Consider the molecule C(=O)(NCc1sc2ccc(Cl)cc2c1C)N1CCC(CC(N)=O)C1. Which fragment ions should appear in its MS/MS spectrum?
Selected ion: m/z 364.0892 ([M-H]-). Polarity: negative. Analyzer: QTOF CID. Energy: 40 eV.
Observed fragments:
intense (>30%) at m/z 127.0877.
moderate (5-30%) at m/z 180.9858 180.9908.
CCS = 189.4
